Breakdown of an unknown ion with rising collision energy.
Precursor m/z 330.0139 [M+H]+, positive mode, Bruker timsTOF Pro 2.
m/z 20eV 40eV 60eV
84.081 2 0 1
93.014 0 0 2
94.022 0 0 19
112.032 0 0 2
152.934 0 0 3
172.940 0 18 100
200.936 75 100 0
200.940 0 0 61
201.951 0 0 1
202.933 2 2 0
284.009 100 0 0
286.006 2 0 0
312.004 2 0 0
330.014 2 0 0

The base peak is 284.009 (C12H12BrFNO+) when the collision energy is low and 172.940 (C6H3BrF+) when it is high.
Fragments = 284.009 C12H12BrFNO+, 200.936 C7H3BrFO+, 172.940 C6H3BrF+, 94.022 C6H3F+
Formula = C13H13BrFNO3
Smiles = O=C(NC1(C(=O)O)CCCC1)c1cc(F)ccc1Br
